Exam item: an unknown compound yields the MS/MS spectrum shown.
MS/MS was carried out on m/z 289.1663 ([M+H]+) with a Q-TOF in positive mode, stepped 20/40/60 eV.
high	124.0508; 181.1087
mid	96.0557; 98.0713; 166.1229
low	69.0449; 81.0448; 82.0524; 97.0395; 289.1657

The [M+H]+ assignment implies a neutral mass of 289.1663 - 1.0073 = 288.1590 Da.
15 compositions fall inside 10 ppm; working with C15H20N4O2 (+1.4 ppm; RDBE 8).
Interpretation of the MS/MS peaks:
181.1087 C8H13N4O+, loss of C7H8O
166.1229 C10H16NO+, loss of C5H5N3O
124.0508 C5H6N3O+, loss of C10H15NO
98.0713 C4H8N3+, loss of C11H13NO2
96.0557 C4H6N3+, loss of C11H15NO2
81.0448 C4H5N2+, loss of C11H16N2O2
69.0449 C3H5N2+, loss of C12H16N2O2
Everything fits Cc1cccc(OC(C)CNC(=O)Nc2cnn(C)c2)c1, a C15H20N4O2 molecule.
